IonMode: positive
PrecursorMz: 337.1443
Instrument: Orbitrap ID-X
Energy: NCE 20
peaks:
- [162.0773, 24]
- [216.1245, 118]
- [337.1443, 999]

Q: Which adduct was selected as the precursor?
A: [M+H]+
Q: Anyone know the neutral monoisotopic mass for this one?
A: 336.1368
Q: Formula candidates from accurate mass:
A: C14H20N6O2S (+0.5 ppm), C11H21FN6O3S (-2.9 ppm), C19H22F2OS (+3.2 ppm); 32 CHNOPSFCl formulas within 5 ppm
Q: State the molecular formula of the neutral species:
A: C14H20N6O2S
Q: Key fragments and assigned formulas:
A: 216.1245 C11H14N5+
Q: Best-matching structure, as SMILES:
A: C1CC(NS(=O)(=O)C2CC2)CCN1c1ncnc2c1cnn2C
Q: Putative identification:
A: N-(1-{1-methyl-1H-pyrazolo[3,4-d]pyrimidin-4-yl}piperidin-4-yl)cyclopropanesulfonamide
